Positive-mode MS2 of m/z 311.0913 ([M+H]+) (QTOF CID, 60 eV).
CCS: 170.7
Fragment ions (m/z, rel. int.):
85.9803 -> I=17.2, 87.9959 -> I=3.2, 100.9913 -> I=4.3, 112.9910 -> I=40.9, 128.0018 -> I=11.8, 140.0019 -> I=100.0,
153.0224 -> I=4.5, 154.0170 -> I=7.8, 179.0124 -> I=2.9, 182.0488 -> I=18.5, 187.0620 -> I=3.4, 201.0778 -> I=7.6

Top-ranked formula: C13H15ClN4O3. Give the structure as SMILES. N(C(=O)c1nc(N2CCCC2)ncc1Cl)C1(C(=O)O)CC1.
